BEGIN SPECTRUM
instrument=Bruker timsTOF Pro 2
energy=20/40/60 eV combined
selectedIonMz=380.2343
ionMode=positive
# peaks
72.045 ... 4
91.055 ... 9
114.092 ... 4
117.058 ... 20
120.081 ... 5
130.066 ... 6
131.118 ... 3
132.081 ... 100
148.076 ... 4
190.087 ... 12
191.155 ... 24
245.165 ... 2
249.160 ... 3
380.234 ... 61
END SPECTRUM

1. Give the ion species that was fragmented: [M+H]+
2. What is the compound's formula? C23H29N3O2
3. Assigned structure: CCCN(C(=O)CCNC(=O)Cc1ccccc1)C1CCCc2cccnc21
4. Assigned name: 3-(2-phenylacetamido)-N-propyl-N-(5,6,7,8-tetrahydroquinolin-8-yl)propanamide
